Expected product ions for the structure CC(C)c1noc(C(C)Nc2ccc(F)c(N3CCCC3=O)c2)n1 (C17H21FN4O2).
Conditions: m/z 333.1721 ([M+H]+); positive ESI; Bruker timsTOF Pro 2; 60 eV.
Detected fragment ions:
m/z 69.0340 | rel_int 17 | annotation C4H5O+; m/z 109.0457 | rel_int 24 | annotation C7H6F+; m/z 111.0486 | rel_int 17 | annotation C6H6FN+;
m/z 122.0404 | rel_int 10 | annotation C7H5FN+; m/z 123.0483 | rel_int 14 | annotation C7H6FN+; m/z 124.0565 | rel_int 100 | annotation C7H7FN+;
m/z 134.0605 | rel_int 12; m/z 135.0490 | rel_int 12 | annotation C8H6FN+; m/z 136.0568 | rel_int 29 | annotation C8H7FN+;
m/z 137.0576 | rel_int 44; m/z 139.0673 | rel_int 10 | annotation C7H8FN2+; m/z 145.0769 | rel_int 14;
m/z 153.0826 | rel_int 28 | annotation C8H10FN2+; m/z 159.0629 | rel_int 10; m/z 165.0834 | rel_int 41 | annotation C9H10FN2+;
m/z 173.0716 | rel_int 40; m/z 201.1024 | rel_int 40 | annotation C12H13N2O+; m/z 203.0986 | rel_int 11 | annotation C12H12FN2+;
m/z 221.1086 | rel_int 73 | annotation C12H14FN2O+
CCS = 171.0
